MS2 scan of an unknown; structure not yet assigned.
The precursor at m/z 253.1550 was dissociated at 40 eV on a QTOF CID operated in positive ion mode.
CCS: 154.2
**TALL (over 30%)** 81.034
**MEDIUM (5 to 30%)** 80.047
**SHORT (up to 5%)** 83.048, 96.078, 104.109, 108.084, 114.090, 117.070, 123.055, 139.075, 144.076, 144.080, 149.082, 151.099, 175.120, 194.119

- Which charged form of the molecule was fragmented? [M+H]+
- Report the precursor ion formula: C13H21N2O3+
- Formula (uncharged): C13H20N2O3
- Anyone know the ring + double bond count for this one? 5
- Canonical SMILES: CNC(=O)C1(COC)CCCN1Cc1ccco1
